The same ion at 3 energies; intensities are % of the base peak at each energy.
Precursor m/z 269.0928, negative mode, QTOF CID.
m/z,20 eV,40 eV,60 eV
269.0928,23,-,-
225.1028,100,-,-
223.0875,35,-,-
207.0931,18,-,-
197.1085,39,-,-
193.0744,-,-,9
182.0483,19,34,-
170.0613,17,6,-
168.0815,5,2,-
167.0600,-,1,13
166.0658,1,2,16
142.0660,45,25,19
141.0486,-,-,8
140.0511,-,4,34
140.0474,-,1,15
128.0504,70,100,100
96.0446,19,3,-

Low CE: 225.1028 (C14H13N2O-) most intense. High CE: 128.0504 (C9H6N-) most intense.
Adduct	[M-H]-
Formula	C15H14N2O3
Smiles	C=CCN(CC(=O)O)C(=O)c1ccc2ncccc2c1
Name	2-[N-(prop-2-en-1-yl)-1-(quinolin-6-yl)formamido]acetic acid
